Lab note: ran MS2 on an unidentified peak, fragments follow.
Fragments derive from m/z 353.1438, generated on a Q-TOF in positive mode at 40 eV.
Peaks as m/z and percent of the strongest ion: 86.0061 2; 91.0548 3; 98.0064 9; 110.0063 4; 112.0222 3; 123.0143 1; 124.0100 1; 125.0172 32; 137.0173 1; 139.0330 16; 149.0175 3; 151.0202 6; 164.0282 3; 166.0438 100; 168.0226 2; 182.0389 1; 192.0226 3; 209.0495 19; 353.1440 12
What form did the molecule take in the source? [M+H]+
Formula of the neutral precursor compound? C19H20N4OS
Structure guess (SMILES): Cn1cc(-c2ncc(C(=O)NC3CCCC3c3ccccc3)s2)cn1
